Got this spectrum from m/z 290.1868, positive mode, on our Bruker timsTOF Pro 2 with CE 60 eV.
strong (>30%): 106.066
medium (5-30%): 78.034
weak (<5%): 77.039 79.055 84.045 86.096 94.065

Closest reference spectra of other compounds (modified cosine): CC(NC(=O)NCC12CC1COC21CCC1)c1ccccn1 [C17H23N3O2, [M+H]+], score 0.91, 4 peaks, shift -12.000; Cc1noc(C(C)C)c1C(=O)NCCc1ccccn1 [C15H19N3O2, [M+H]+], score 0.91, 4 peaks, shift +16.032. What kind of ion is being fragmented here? [M+H]+. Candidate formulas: C16H23N3O2 (+1.7 ppm), C9H20FN9O (+7.1 ppm), C13H27N3O2S (-9.9 ppm); 9 CHNOPSFCl formulas within 10 ppm. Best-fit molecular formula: C16H23N3O2. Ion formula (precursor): C16H24N3O2+. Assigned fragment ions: 106.066 C7H8N+, 94.065 C6H8N+, 84.045 C4H6NO+, 78.034 C5H4N+. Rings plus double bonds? 7. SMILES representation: CC(C)CN1CC(C(=O)NCCc2ccccn2)CC1=O.
